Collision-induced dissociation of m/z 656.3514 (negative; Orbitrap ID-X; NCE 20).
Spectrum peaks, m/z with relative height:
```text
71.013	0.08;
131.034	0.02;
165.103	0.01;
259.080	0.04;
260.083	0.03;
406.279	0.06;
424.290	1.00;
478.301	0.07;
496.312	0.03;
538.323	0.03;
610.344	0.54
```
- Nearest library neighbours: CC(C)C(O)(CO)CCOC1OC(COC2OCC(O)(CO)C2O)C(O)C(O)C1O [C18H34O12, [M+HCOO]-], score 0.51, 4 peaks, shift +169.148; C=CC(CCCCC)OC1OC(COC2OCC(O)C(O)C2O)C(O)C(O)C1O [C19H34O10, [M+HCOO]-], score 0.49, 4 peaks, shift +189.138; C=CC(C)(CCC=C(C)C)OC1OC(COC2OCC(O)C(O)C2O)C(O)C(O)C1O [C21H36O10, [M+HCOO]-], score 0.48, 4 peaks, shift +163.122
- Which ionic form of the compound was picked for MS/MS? [M+HCOO]-
- Candidate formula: C29H49N5O9
- Peak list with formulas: 610.344 C29H48N5O9-
- Which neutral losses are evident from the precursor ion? CH2O2 (formic acid from the adduct) to 610.344
- What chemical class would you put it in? Organic acids and derivatives > Peptidomimetics > Depsipeptides
- Give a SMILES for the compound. CCC(C)C1NC(=O)C2CCCN2C(=O)C(CC(O)CO)OC(=O)CCNC(=O)C(C)N(C)C(=O)C(C(C)C)N(C)C1=O
- Identity: Destruxin Ed1
